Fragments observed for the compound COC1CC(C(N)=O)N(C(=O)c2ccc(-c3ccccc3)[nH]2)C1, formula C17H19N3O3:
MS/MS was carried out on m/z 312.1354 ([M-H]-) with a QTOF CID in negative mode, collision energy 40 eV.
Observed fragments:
#1 peak_mz=111.056, ab=7, ann=C5H7N2O-
#2 peak_mz=141.059, ab=6, ann=C10H7N-
#3 peak_mz=142.066, ab=100, ann=C10H8N-
#4 peak_mz=167.062, ab=48, ann=C11H7N2-
#5 peak_mz=169.055, ab=3, ann=C11H7NO-
#6 peak_mz=170.061, ab=3, ann=C11H8NO-
#7 peak_mz=185.072, ab=20, ann=C11H9N2O-
#8 peak_mz=219.093, ab=5, ann=C15H11N2-
#9 peak_mz=223.074, ab=7
#10 peak_mz=235.087, ab=9, ann=C15H11N2O-
#11 peak_mz=237.103, ab=19, ann=C15H13N2O-
#12 peak_mz=261.066, ab=3, ann=C16H9N2O2-
#13 peak_mz=262.099, ab=6, ann=C16H12N3O-
#14 peak_mz=263.083, ab=4, ann=C16H11N2O2-
#15 peak_mz=269.128, ab=3, ann=C16H17N2O2-
#16 peak_mz=294.124, ab=4, ann=C17H16N3O2-
Ion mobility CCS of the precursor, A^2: 175.9
